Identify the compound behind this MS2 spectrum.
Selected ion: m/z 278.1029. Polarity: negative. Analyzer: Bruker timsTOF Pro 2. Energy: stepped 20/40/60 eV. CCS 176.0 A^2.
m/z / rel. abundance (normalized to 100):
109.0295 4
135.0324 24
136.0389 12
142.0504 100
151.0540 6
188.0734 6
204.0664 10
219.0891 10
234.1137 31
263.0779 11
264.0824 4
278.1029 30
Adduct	[M-H]-
Formula	C14H17NO5
Name	2-{[(2,3-dimethoxyphenyl)methyl]carbamoyl}cyclopropane-1-carboxylic acid
Smiles	COc1cccc(CNC(=O)C2CC2C(=O)O)c1OC
